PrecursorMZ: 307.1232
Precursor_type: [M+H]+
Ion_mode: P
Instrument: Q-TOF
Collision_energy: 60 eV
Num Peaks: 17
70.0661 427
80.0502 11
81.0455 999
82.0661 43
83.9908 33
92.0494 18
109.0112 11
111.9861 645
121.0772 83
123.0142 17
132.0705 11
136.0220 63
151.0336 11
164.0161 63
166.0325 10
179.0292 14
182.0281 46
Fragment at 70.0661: C4H8N+. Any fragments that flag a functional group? 70.0661 = pyrrolinium (proline/pyrrolidine immonium). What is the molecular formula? C14H18N4O2S. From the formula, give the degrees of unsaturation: 8. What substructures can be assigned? ester, tertiary amine, pyrrolidine, imidazole, thiazole. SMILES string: CCOC(=O)c1csc(C2CCCN2Cc2ncc[nH]2)n1. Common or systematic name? ethyl 2-{1-[(1H-imidazol-2-yl)methyl]pyrrolidin-2-yl}-1,3-thiazole-4-carboxylate.
